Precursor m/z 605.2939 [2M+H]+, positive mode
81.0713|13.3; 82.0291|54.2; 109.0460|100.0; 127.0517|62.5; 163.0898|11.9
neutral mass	302.1431
formula	C17H19FN2O2
groups	amide; benzene ring; aryl fluoride
smiles	Cc1cc(C(=O)NCC2(c3ccc(F)cc3)CCCC2)on1
instrument	Bruker timsTOF Pro 2
collision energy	60 eV
ccs	244.2
